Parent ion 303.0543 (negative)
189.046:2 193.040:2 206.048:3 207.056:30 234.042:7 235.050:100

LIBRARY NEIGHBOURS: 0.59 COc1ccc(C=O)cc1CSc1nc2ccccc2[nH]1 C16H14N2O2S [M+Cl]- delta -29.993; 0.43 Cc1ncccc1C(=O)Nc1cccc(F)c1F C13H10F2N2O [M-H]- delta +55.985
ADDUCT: [M+Cl]-
FORMULA: C15H12N2O3
CLASS: Organoheterocyclic compounds > Isoquinolines and derivatives > Isoquinolones and derivatives
SMILES: COC(=O)c1[nH]c(=O)c2ccccc2c1-c1ccc[nH]1
NAME: methyl 1-oxo-4-(1H-pyrrol-2-yl)-2H-isoquinoline-3-carboxylate
INSTRUMENT: Orbitrap ID-X
COLLISION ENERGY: NCE 60
